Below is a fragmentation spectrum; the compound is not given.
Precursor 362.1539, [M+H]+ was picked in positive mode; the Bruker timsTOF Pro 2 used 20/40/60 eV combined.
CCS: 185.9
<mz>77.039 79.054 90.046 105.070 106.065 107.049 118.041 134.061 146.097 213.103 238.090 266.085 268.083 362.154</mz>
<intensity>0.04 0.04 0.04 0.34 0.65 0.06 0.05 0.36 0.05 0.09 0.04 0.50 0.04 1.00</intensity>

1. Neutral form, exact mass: 361.1460
2. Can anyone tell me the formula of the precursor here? C18H24N3O3S+
3. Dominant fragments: 266.085 C13H16NO3S+, 213.103 C13H13N2O+, 146.097 C10H12N+, 134.061 C8H8NO+, 107.049 C7H7O+, 106.065 C7H8N+, 90.046 C7H6+, 77.039 C6H5+
4. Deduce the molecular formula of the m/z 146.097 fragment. C10H12N+
5. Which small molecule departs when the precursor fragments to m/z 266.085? C5H8N2
6. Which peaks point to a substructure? 77.039 = phenyl
7. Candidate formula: C18H23N3O3S
8. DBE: 9
9. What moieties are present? amide; benzene ring; pyrazole
10. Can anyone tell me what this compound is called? 4-[(3,5-dimethyl-1H-pyrazol-1-yl)methyl]-N-(3-methyl-1,1-dioxo-1lambda6-thiolan-3-yl)benzamide
11. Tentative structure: Cc1cc(C)n(Cc2ccc(C(=O)NC3(C)CCS(=O)(=O)C3)cc2)n1
